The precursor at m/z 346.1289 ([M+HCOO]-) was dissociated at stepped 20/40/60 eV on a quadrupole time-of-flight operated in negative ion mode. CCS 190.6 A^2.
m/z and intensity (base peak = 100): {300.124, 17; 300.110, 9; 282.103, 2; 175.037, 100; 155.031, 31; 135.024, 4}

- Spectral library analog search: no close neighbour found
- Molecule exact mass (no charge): 301.1290
- Assigned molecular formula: C15H18F3NO2
- Losses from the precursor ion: CH2O2 (formic acid from the adduct) to 300.124
- Suggested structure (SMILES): Cc1cc(C(F)(F)F)ccc1OCC(=O)NCC1CCC1
- Structure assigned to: N-(cyclobutylmethyl)-2-[2-methyl-4-(trifluoromethyl)phenoxy]acetamide
